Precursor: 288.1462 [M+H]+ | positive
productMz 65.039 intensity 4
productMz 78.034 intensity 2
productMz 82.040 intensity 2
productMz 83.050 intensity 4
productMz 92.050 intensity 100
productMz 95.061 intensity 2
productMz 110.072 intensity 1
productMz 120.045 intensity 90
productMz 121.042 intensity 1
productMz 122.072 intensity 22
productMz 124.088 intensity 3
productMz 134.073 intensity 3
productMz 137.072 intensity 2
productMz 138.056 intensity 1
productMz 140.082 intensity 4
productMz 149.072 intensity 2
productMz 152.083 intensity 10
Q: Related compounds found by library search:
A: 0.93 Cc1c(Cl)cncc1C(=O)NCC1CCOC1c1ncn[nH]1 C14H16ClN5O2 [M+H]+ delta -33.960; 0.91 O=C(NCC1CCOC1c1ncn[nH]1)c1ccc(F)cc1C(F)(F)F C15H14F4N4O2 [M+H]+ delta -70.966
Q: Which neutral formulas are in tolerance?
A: C14H17N5O2 (+2.4 ppm), C14H25NOS2 (+4.1 ppm), C9H18ClN9 (+5.4 ppm); 18 CHNOPSFCl formulas within 10 ppm
Q: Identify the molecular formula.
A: C14H17N5O2
Q: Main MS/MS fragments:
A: 152.083 C7H10N3O+, 122.072 C6H8N3+, 120.045 C7H6NO+, 92.050 C6H6N+, 83.050 C5H7O+
Q: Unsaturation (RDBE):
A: 9
Q: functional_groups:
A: amide; pyridine
Q: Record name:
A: 2-methyl-N-{[(2S,3S)-2-(1H-1,2,4-triazol-5-yl)oxolan-3-yl]methyl}pyridine-3-carboxamide
Q: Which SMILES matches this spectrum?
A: Cc1ncccc1C(=O)NCC1CCOC1c1ncn[nH]1
Q: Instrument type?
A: Bruker timsTOF Pro 2
Q: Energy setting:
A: 40 eV
Q: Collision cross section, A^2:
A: 167.4
